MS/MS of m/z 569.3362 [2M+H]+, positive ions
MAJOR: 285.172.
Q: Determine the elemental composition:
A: C16H20N4O
Q: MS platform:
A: Bruker timsTOF Pro 2
Q: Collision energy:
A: 20 eV
Q: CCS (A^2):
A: 229.8
